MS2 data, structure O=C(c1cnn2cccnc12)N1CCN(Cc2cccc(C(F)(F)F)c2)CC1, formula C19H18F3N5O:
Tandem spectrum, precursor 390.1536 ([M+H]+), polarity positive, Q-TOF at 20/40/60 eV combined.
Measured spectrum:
390.155 194 C19H19F3N5O+
146.035 999 C7H4N3O+
118.040 70 C6H4N3+
91.029 21 C5H3N2+
